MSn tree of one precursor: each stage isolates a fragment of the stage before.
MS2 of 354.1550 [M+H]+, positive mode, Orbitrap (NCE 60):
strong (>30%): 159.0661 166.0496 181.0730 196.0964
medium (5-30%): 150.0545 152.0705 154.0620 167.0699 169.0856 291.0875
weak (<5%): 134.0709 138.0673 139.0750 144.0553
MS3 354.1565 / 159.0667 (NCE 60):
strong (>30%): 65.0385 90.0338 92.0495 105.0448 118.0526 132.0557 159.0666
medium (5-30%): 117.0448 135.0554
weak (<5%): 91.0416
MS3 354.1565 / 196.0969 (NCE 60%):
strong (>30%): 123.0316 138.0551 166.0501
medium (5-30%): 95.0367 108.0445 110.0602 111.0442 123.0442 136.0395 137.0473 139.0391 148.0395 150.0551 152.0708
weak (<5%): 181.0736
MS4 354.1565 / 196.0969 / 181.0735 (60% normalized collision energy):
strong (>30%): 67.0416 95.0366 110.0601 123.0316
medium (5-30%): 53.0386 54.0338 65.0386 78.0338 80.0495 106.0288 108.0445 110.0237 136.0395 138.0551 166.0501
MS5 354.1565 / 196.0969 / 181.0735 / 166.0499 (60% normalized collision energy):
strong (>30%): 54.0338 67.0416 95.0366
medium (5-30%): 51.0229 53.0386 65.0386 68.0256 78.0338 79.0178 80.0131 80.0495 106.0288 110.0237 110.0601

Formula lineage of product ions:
C18H20N5O3+, minus C10H13NO3 gives C8H7N4+
1. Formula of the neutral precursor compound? C18H19N5O3
2. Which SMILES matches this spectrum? COc1cc(OC)c(C2N=C(N)Nc3nc4ccccc4n32)cc1OC
